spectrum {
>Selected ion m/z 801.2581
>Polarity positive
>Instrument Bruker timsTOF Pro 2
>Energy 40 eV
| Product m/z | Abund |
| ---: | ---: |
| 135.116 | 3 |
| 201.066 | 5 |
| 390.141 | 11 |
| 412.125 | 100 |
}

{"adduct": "[2M+Na]+", "formula": "C20H18F3N3O2", "rdbe": "12", "groups": "amide; benzene ring; pyrazole; trifluoromethyl", "smiles": "Cc1ccc(-n2[nH]c(C(=O)NC(Cc3ccccc3)C(F)(F)F)cc2=O)cc1"}
